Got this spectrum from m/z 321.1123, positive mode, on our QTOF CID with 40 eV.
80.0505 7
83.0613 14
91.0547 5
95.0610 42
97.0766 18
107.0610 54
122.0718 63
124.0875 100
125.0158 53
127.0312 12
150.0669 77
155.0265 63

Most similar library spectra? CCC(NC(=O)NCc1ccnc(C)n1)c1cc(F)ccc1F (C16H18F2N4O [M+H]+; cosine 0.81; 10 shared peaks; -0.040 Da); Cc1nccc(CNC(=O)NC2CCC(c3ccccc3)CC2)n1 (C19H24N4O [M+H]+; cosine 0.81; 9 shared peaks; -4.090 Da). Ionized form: [M+H]+. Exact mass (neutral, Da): 320.1040. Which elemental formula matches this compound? C15H17ClN4O2. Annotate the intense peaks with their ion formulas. 155.0265 C8H8ClO+; 150.0669 C7H8N3O+; 124.0875 C6H10N3+; 122.0718 C6H8N3+; 107.0610 C6H7N2+. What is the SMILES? COc1cccc(Cl)c1CNC(=O)NCc1ccnc(C)n1.
